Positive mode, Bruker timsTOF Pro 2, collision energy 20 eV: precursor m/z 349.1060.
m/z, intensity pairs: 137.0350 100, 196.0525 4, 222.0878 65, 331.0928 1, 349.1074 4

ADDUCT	[M+H]+
FORMULA	C16H17ClN4O3
RDBE	10
SMILES	c1cc(NC(=O)CCCNC(=O)c2ccc(=O)n(C)n2)ccc1Cl
